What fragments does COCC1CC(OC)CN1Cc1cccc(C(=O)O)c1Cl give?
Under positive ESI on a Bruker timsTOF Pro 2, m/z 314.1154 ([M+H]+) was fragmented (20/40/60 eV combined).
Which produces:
77.039 | 144 <C6H5+>
80.050 | 23 <C5H6N+>
105.034 | 292 <C7H5O+>
133.029 | 436 <C8H5O2+>
169.006 | 1000 <C8H6ClO2+>
250.063 | 43 <C13H13ClNO2+>
282.090 | 589 <C14H17ClNO3+>
314.116 | 893 <C15H21ClNO4+>
